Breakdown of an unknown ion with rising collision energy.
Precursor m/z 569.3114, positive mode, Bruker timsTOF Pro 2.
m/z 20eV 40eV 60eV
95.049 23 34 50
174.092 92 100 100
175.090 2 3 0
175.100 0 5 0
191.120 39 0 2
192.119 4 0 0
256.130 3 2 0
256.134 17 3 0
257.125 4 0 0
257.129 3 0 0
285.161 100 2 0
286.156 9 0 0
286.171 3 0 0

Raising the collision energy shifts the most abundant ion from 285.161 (C17H21N2O2+) to 174.092 (C11H12NO+).
Question: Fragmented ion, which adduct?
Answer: [2M+H]+
Question: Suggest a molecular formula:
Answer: C17H20N2O2
Question: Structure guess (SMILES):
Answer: Cc1ccc(CNCc2ccc(N3CCCC3=O)cc2)o1
